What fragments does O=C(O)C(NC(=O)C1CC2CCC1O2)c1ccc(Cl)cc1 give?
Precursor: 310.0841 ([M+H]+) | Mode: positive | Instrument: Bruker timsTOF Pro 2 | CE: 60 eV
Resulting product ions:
>30%: 77.039, 79.055, 81.034, 113.016 | 5-30%: 95.049, 97.066, 140.027, 141.011 | <5%: 134.036
CCS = 172.3
